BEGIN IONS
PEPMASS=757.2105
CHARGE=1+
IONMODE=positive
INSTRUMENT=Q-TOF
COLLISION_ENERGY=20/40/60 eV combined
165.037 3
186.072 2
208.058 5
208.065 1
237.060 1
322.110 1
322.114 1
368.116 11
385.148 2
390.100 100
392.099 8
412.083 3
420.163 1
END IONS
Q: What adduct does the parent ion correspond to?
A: [2M+Na]+
Q: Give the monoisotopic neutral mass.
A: 367.1090
Q: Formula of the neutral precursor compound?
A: C17H21NO6S
Q: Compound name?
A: 4-[3-(2,3-dihydro-1H-indene-5-sulfonyl)propanoyl]morpholine-2-carboxylic acid
Q: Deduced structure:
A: C1CCc2cc(S(=O)(=O)CCC(=O)N3CCOC(C(=O)O)C3)ccc21
